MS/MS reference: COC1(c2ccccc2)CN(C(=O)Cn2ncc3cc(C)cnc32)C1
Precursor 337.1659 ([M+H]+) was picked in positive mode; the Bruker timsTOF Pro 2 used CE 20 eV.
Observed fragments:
132.0813|9% C9H10N+, 144.0813|12% C10H10N+, 146.0717|100% C8H8N3+, 174.0666|10% C9H8N3O+, 248.1188|6%, 305.1405|22% C18H17N4O+, 337.1667|44% C19H21N4O2+
